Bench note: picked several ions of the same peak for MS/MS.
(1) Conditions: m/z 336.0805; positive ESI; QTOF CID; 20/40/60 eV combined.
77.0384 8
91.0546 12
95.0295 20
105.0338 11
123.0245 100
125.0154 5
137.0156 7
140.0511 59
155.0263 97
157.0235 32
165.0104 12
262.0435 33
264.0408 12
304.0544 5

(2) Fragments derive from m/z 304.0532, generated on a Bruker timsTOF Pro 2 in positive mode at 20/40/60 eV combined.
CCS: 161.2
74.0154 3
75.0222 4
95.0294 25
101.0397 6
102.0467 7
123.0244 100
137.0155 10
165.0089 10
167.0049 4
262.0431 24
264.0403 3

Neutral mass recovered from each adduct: 335.0732 from 336.0805 as [M+H]+; 335.0721 from 304.0532 as [M+H-CH3OH]+.
- Neutral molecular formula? C17H15ClFNO3
- Annotate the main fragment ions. from the [M+H]+ precursor, 262.0435 C14H10ClFNO+; 155.0263 C8H8ClO+; 140.0511 C7H7FNO+; 123.0245 C7H4FO+; 95.0295 C6H4F+
- SMILES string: COC(=O)CC(NC(=O)c1ccccc1F)c1ccccc1Cl
- Chemical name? methyl 3-(2-chlorophenyl)-3-[(2-fluorophenyl)formamido]propanoate
